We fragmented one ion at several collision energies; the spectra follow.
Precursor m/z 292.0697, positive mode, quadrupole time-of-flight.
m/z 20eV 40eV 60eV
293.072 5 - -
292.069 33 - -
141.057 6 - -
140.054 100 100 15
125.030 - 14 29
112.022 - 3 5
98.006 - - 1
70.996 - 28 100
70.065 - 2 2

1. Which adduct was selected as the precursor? [M+H]+
2. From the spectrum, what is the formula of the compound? C12H13N5S2
3. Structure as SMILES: CCCc1nc(CSc2ncc(C#N)c(N)n2)cs1
